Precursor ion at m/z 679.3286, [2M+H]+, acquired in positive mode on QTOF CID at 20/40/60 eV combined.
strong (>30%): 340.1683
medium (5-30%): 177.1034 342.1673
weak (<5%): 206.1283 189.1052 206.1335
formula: C16H25N3O3S
precursor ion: C32H51N6O6S2+
fragments: 340.1683 C16H26N3O3S+; 177.1034 C10H13N2O+
smiles: CN1C(=O)CC(CNS(=O)(=O)CC(C)(C)C)C1c1cccnc1
